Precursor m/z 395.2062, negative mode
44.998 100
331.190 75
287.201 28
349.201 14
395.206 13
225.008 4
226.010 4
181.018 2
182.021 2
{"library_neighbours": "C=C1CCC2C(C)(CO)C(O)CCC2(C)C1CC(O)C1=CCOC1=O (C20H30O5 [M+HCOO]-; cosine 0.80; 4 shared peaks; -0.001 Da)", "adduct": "[M+HCOO]-", "candidate_formulas": "C13H27FN6O4 (+0.6 ppm), C14H31N4O4P (-0.8 ppm), C18H29F3O3 (+3.2 ppm), C20H30O5 (-3.8 ppm); 12 CHNOPSFCl formulas within 5 ppm", "formula": "C20H30O5", "rdbe": "6", "np_class": "Terpenoids > Diterpenoids > Labdane diterpenoids", "smiles": "C=C1CCC2C(C)(CO)C(O)CCC2(C)C1CC=C1C(=O)OCC1O", "name": "Andrographolide", "main_genus": "Andrographis", "instrument": "Orbitrap ID-X", "collision_energy": "15% (normalized)"}
